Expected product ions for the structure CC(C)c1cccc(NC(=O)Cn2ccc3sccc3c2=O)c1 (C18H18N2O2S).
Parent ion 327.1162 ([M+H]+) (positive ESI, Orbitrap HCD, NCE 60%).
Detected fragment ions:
[164.016 999]
[152.016 919]
[134.006 70]
[192.011 41]
